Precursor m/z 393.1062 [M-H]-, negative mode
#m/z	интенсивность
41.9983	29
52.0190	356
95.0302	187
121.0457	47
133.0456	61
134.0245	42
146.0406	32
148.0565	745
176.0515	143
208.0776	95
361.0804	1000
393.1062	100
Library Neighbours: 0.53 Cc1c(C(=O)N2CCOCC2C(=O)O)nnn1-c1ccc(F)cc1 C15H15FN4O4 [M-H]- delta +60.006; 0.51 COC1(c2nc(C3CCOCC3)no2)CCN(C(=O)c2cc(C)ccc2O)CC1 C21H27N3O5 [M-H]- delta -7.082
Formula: C19H17F3N2O4
Fragments: 361.0804 C18H12F3N2O3-; 208.0776 C11H11FNO2-; 176.0515 C10H7FNO-; 148.0565 C9H7FN-; 133.0456 C9H6F-; 121.0457 C8H6F-; 95.0302 C6H4F-; 52.0190 C3H2N-
Groups: amide; methoxy; carbamate; benzene ring; aryl fluoride
Smiles: COC(=O)N1CCc2ccc(F)cc2C1C(=O)Nc1cccc(OC(F)F)c1
Instrument: Orbitrap ID-X, MSn scans merged into one pseudo-MS2
Collision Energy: stepped or merged NCE 15/20/30/40/60
